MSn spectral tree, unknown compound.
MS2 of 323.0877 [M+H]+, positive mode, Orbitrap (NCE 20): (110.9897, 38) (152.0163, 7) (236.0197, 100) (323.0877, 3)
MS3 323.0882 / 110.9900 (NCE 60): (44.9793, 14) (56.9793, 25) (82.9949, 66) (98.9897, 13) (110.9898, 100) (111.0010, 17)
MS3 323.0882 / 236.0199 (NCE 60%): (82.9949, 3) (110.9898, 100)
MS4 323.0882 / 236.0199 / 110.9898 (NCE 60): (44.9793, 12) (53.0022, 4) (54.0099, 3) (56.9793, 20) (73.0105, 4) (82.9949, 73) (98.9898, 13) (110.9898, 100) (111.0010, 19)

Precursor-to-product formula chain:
C15H19N2O2S2+, minus C10H16N2OS gives C5H3OS+
C15H19N2O2S2+, minus C4H9NO gives C11H10NOS2+, minus C6H7NS gives C5H3OS+
Q: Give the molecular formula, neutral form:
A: C15H18N2O2S2
Q: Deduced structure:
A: O=C(NCC(c1cccs1)N1CCOCC1)c1cccs1
